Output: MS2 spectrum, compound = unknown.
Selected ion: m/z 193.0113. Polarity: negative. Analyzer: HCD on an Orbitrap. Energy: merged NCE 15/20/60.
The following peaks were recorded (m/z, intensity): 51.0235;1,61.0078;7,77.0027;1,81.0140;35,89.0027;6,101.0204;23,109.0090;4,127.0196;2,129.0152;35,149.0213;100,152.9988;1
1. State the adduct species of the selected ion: [M-H]-
2. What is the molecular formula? C7H5F3O3
3. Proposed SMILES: O=C(O)Cc1cc(C(F)(F)F)co1
